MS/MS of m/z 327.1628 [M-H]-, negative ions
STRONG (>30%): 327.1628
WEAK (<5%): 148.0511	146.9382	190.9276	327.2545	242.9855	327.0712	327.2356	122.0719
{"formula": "C18H21FN4O", "smiles": "CCc1ncc(NC(=O)N2CCC(Cc3ccc(F)cc3)C2)cn1", "name": "N-(2-ethylpyrimidin-5-yl)-3-[(4-fluorophenyl)methyl]pyrrolidine-1-carboxamide", "instrument": "Orbitrap ID-X", "collision_energy": "20% (normalized)"}
